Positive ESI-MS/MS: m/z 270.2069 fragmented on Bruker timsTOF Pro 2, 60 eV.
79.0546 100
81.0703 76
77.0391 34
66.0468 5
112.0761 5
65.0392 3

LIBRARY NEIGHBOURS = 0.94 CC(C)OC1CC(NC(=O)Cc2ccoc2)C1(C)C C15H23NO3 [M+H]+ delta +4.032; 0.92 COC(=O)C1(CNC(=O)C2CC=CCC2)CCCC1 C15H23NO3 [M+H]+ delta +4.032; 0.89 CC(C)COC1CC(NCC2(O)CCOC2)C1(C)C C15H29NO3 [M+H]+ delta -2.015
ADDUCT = [M+H]+
CANDIDATE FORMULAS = C15H27NO3 (+2.0 ppm), C13H24FN5 (-7.2 ppm), C8H24FN7O2 (+7.7 ppm)
FORMULA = C15H27NO3
SMILES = COCCC1(C(=O)N(C)CC2CCCCO2)CCC1
